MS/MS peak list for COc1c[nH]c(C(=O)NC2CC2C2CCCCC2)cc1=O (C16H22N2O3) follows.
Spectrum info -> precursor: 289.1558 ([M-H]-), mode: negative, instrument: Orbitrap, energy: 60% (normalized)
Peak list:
strong (>30%): 81.021 [C4H3NO-] 109.016 [C5H3NO2-] 274.132 [C15H18N2O3-]
medium (5-30%): 41.998 [CNO-] 65.998 108.009 [C5H2NO2-] 135.020 [C6H3N2O2-] 136.004 [C6H2NO3-] 163.015 [C7H3N2O3-] 164.022 [C7H4N2O3-] 246.137 [C14H18N2O2-] 247.121 [C14H17NO3-]
